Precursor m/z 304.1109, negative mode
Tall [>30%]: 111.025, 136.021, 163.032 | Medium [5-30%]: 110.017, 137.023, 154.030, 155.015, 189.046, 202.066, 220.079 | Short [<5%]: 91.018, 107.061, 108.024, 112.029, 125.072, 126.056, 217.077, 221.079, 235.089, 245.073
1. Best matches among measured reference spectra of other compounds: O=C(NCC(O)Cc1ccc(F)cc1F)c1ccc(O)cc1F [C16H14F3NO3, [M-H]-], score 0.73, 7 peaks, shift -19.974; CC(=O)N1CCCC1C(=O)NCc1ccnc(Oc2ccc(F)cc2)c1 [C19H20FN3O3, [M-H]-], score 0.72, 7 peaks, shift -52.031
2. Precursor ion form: [M-H]-
3. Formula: C15H16FN3O3
4. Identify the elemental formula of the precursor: C15H15FN3O3-
5. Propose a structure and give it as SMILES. Cc1noc(C2CCCCN2C(=O)c2cc(F)ccc2O)n1
6. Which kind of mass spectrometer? Bruker timsTOF Pro 2
7. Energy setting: 40 eV
8. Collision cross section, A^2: 170.8
